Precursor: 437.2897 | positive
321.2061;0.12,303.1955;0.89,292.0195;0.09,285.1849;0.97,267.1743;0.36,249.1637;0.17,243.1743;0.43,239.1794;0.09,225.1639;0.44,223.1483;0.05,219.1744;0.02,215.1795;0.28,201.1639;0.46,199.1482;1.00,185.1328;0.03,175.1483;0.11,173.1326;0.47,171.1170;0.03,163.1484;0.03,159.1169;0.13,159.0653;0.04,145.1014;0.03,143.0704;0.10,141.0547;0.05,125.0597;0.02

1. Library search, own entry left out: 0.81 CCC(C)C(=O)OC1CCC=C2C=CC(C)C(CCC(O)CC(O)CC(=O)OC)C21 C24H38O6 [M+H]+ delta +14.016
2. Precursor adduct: [M+H]+
3. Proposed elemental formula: C25H40O6
4. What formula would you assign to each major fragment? 303.1955 C19H27O3+; 285.1849 C19H25O2+; 199.1482 C15H19+
5. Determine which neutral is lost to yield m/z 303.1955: C6H14O3
6. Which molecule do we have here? Simvastatin acid
7. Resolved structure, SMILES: OC(CCC1C(C)C=CC2=CC(C)CC(OC(=O)C(C)(C)CC)C21)CC(O)CC(=O)O
8. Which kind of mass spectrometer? Orbitrap ID-X
9. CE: 15% (normalized)
